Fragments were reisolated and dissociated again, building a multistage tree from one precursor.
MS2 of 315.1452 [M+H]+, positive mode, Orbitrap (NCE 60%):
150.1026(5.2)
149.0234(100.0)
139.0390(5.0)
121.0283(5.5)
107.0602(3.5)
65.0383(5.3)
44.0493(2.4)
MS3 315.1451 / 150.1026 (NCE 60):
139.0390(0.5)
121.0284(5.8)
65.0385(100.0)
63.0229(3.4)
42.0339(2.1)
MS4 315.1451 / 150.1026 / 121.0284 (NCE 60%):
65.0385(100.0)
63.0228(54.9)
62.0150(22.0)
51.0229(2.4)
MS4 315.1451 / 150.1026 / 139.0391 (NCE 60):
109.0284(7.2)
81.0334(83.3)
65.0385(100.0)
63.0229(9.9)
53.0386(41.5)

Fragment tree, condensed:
C16H19N4O3+, minus C8H7NO3 gives C8H12N3+
Q: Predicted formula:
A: C16H18N4O3
Q: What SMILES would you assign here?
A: Cc1cc(N(C)C)nc(CNC(=O)c2ccc3c(c2)OCO3)n1
